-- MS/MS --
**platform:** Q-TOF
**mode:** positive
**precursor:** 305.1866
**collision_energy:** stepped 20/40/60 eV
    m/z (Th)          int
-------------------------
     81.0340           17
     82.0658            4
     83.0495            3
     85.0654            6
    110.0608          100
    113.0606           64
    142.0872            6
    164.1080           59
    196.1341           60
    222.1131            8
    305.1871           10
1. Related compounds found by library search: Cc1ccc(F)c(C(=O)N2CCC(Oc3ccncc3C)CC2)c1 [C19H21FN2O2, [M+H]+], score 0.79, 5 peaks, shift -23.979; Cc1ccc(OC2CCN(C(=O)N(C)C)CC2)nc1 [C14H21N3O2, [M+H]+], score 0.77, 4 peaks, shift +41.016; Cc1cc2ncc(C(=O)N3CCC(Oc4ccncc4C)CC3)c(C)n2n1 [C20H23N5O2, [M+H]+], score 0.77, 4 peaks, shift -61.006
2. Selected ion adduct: [M+H]+
3. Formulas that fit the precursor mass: C17H24N2O3 (+2.1 ppm), C15H26F2N2S (+2.8 ppm), C11H25N6O2P (+5.5 ppm), C12H24F4N2O2 (+6.4 ppm); 15 CHNOPSFCl formulas within 10 ppm
4. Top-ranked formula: C17H24N2O3
5. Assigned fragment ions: 196.1341 C11H18NO2+, 164.1080 C10H14NO+, 113.0606 C6H9O2+, 110.0608 C6H8NO+, 81.0340 C5H5O+
6. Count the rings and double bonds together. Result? 7
7. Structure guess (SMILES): C1CC1(COC)C(=O)N1CCC(Oc2ccncc2C)CC1
